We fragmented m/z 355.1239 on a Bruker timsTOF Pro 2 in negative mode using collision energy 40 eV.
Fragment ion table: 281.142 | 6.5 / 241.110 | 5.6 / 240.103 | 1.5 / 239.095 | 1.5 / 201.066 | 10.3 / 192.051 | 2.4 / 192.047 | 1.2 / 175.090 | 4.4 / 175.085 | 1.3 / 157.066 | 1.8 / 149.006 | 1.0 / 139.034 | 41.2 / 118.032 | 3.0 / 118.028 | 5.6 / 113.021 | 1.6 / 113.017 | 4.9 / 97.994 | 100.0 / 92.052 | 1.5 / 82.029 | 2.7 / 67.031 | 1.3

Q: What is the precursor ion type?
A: [M-H]-
Q: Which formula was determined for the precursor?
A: C18H19N4O2S-
Q: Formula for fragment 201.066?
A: C11H9N2O2-
Q: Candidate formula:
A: C18H20N4O2S
Q: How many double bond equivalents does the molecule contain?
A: 11
Q: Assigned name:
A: N-cyclopropyl-3-{2-[(1-cyclopropyl-1H-imidazol-2-yl)sulfanyl]acetamido}benzamide
Q: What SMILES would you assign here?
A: O=C(CSc1nccn1C1CC1)Nc1cccc(C(=O)NC2CC2)c1
